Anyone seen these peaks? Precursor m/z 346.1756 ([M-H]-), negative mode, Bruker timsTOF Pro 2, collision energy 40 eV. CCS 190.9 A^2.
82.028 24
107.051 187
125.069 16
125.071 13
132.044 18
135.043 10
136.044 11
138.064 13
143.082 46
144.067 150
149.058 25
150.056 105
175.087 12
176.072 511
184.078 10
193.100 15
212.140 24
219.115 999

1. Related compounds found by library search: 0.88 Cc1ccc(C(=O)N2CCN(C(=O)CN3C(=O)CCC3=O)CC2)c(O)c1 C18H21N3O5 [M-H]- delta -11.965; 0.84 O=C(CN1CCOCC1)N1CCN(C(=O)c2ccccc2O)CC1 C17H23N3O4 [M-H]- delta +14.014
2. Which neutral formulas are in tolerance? C12H26N7O3P (-1.7 ppm), C14H29F3NO3P (-2.4 ppm), C18H25N3O4 (-4.7 ppm), C9H27FN7O4P (-5.0 ppm); 37 CHNOPSFCl formulas within 10 ppm
3. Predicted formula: C18H25N3O4
4. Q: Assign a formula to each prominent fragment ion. 219.115 C12H15N2O2-, 176.072 C10H10NO2-, 150.056 C8H8NO2-, 143.082 C6H11N2O2-, 107.051 C7H7O-
5. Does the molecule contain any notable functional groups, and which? amide, phenol, tertiary amine, benzene ring, piperazine, morpholine
6. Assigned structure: C(C(=O)N1CCN(C(=O)c2ccc(C)cc2O)CC1)N1CCOCC1
7. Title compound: 1-[4-(2-hydroxy-4-methylbenzoyl)piperazin-1-yl]-2-(morpholin-4-yl)ethan-1-one
